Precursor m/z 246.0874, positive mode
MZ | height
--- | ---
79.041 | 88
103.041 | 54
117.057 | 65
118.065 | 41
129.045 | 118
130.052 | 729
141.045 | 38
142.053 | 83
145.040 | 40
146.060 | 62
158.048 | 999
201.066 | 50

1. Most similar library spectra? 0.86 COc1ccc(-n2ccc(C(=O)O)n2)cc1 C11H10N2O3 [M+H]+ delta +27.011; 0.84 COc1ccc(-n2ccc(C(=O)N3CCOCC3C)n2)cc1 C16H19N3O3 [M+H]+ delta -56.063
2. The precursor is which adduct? [M+H]+
3. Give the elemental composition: C12H11N3O3
4. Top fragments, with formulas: 201.066 C11H9N2O2+, 158.048 C9H6N2O+, 142.053 C9H6N2+, 141.045 C9H5N2+, 79.041 C5H5N+
5. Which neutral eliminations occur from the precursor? CH3NO (formamide (or NH3 + CO)) to 201.066
6. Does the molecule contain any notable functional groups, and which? amide, methoxy, pyridine
7. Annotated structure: COc1cc(C(N)=O)nc(-c2ccccn2)c1O
8. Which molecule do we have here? Dipyrimicin B
9. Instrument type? Orbitrap ID-X
10. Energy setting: NCE 60%
